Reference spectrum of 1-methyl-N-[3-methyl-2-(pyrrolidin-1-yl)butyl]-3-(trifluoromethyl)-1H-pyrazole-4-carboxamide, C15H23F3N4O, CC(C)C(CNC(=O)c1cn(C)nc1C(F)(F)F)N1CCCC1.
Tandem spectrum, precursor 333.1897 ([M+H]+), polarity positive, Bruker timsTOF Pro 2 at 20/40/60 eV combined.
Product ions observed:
>30%: 177.028 [C6H4F3N2O+]; 333.191 [C15H24F3N4O+]
5-30%: 134.035 [C6H4N3O+]; 206.054 [C7H7F3N3O+]; 262.117 [C11H15F3N3O+]
<5%: 154.041 [C6H5FN3O+]; 174.048 [C6H6F2N3O+]
